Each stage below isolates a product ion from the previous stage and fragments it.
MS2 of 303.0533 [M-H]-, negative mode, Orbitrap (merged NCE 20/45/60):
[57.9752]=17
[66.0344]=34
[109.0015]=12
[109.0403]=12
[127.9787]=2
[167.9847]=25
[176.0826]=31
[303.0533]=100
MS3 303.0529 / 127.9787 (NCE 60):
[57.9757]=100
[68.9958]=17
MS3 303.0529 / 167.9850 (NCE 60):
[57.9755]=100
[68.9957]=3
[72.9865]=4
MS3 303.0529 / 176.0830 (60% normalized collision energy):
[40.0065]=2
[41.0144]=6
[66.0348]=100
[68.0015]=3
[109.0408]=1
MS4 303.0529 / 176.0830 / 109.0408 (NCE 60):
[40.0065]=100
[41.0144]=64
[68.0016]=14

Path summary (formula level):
C11H10F3N4OS-, minus C8H9NO gives C3HF3N3S-
Q: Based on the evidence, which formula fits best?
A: C11H11F3N4OS
Q: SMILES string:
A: O=C(CCCn1cccc1)Nc1nnc(C(F)(F)F)s1
